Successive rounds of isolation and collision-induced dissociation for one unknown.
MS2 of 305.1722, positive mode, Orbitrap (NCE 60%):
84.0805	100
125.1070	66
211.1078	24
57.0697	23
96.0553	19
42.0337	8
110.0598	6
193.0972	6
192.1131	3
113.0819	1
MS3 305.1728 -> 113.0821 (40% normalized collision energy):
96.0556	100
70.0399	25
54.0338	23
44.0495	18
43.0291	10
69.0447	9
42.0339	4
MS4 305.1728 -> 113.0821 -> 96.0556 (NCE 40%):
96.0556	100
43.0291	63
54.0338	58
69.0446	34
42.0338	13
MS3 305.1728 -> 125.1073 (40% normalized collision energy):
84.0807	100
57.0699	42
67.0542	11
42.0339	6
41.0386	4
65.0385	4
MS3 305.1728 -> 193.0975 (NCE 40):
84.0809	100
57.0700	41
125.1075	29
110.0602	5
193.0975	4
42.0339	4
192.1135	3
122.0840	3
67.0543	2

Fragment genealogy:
C14H21N6O2+ -(C10H12N2O2)-> C4H9N4+ -(H3N)-> C4H6N3+
C14H21N6O2+ -(C7H8N4O2)-> C7H13N2+
C14H21N6O2+ -(C4H8N4)-> C10H13N2O2+
Adduct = [M+H]+
Formula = C14H20N6O2
Smiles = Cc1nc(C(C)(C)C)[nH]c(=O)c1C(=O)NC(C)c1ncn[nH]1
